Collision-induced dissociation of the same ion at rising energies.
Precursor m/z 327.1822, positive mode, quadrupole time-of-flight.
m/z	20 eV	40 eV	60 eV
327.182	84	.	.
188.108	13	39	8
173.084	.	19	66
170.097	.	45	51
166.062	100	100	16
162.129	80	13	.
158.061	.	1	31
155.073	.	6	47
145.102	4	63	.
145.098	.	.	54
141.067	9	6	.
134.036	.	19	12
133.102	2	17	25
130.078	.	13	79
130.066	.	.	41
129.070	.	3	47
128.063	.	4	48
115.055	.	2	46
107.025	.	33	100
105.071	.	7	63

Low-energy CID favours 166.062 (C7H8N3O2+), whereas high-energy CID favours 107.025 (C5H3N2O+).
ADDUCT: [M+H]+
FRAGMENTS: 188.108 C12H14NO+; 173.084 C9H9N4+; 170.097 C12H12N+; 166.062 C7H8N3O2+; 162.129 C11H16N+; 158.061 C10H8NO+; 155.073 C11H9N+; 145.102 C11H13+
FORMULA: C18H22N4O2
SMILES: COCc1cc(NC(=O)N2CCc3c(C)cc(C)cc3C2)ncn1
